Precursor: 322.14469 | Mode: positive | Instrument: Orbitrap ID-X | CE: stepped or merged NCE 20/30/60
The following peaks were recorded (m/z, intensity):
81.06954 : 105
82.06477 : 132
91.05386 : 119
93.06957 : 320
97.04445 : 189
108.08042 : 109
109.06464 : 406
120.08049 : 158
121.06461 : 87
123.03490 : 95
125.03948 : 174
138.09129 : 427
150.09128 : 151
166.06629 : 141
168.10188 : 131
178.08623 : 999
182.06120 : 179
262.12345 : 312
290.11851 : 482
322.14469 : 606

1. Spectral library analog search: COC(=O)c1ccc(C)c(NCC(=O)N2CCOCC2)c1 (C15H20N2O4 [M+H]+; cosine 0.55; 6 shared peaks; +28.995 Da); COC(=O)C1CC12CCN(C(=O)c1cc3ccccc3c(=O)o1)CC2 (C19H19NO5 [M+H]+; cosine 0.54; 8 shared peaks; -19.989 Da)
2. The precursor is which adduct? [M+H]+
3. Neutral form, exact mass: 321.1376
4. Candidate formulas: C17H20FNO4 (-0.7 ppm), C9H22ClF2N5O3 (-1.6 ppm), C10H20FN7O2S (-2.8 ppm), C12H20F5NO3 (+3.4 ppm), C8H19F4N7S (+4.8 ppm); 23 CHNOPSFCl formulas within 5 ppm
5. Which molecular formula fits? C17H20FNO4
6. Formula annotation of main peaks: 290.11851 C16H17FNO3+, 262.12345 C15H17FNO2+, 182.06120 C9H9FNO2+, 178.08623 C10H12NO2+, 138.09129 C8H12NO+, 109.06464 C7H9O+, 97.04445 C6H6F+, 93.06957 C7H9+
7. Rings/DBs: 8
8. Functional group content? ester, amide, methoxy, benzene ring, piperidine, aryl fluoride
9. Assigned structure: COC(=O)C1CC12CCN(C(=O)COc1ccc(F)cc1)CC2
